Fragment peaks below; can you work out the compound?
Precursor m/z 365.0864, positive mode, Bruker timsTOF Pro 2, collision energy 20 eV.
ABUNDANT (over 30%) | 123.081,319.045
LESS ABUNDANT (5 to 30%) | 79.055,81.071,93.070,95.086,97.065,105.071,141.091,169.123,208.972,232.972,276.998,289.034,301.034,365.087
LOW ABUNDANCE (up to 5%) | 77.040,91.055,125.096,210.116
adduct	[M+H]+
formula	C17H21BrN2O2
smiles	CCOC1CC(Nc2ccc(Br)cc2C#N)C12CCOCC2
